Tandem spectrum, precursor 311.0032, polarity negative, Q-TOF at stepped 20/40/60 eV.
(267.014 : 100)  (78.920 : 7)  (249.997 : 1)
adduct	[M-H]-
formula	C12H13BrN2O3
precursor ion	C12H12BrN2O3-
fragments	267.014 C11H12BrN2O-; 78.920 Br-
neutral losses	CO2 (carbon dioxide) to 267.014
diagnostic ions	78.920 = bromide
rdbe	7
smiles	NC(=O)CN1CCC(C(=O)O)c2cc(Br)ccc21
